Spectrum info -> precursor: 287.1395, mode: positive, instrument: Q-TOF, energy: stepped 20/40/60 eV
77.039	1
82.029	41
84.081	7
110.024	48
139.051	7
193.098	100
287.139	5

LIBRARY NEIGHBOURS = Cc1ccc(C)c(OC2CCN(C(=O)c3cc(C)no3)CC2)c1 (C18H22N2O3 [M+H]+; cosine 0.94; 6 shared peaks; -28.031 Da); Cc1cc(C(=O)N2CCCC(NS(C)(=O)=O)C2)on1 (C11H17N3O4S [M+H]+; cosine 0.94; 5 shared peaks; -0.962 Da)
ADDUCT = [M+H]+
NEUTRAL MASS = 286.1317
CANDIDATE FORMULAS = C7H20FN6O3P (+1.3 ppm), C16H18N2O3 (+1.7 ppm), C13H25ClF2S (-4.0 ppm), C11H18F4N2O2 (+6.2 ppm), C9H23FN4OS2 (+8.7 ppm); 31 CHNOPSFCl formulas within 10 ppm
FORMULA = C16H18N2O3
SMILES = Cc1cc(C(=O)N2CCC(Oc3ccccc3)CC2)on1
